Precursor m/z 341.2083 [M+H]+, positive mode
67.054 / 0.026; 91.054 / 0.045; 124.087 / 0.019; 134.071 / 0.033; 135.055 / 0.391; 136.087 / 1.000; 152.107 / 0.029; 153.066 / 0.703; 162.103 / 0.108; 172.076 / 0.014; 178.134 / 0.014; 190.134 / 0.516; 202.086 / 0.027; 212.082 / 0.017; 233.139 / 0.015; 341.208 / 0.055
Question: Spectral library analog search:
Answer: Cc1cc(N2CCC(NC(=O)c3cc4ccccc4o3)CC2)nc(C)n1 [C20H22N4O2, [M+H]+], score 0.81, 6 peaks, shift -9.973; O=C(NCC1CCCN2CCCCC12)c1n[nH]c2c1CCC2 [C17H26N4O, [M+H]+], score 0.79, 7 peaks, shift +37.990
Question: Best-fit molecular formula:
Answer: C18H24N6O
Question: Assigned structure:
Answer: CCc1cc(N2CCC(NC(=O)c3cc4n(n3)CCC4)CC2)ncn1
Question: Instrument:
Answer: Orbitrap ID-X
Question: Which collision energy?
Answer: 45% (normalized)
